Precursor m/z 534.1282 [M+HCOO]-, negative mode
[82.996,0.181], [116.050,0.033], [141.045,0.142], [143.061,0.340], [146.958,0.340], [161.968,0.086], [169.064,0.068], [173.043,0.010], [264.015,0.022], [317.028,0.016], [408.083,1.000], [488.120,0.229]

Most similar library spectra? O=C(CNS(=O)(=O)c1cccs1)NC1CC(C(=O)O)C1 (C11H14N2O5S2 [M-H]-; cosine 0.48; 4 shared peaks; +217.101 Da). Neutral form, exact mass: 489.1293. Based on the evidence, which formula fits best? C25H23N5O2S2. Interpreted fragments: 488.120 C25H22N5O2S2-; 146.958 C4H3O2S2-; 82.996 C4H3S-. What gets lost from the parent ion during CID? CH2O2 (formic acid from the adduct) to 488.120. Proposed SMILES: N#Cc1ccc2c(c1)CN(S(=O)(=O)c1cccs1)C(Cc1ccccc1)CN2Cc1cnc[nH]1. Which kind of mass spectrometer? Orbitrap ID-X. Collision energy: NCE 15/20/60 merged.
